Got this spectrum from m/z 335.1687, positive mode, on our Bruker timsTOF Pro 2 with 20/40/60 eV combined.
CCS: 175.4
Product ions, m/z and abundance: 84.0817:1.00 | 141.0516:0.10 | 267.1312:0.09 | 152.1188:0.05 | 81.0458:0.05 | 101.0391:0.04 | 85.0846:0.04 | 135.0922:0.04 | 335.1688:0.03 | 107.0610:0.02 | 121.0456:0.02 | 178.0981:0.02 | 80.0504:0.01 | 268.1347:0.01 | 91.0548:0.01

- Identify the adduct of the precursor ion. [M+H]+
- Formula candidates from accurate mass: C17H20F2N4O (+2.7 ppm), C11H22N6O6 (+4.0 ppm), C9H24F2N6O3S (+4.7 ppm), C13H26ClF3N2O2 (-6.2 ppm), C12H23FN6O2S (+8.1 ppm); 37 CHNOPSFCl formulas within 10 ppm
- Best-fit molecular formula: C17H20F2N4O
- Anyone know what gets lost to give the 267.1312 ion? C3H4N2
- Signature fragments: 84.0817 = tetrahydropyridinium (piperidine type)
- Elucidated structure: CC(NC(=O)N1CCCCC1c1cn[nH]c1)c1cccc(F)c1F
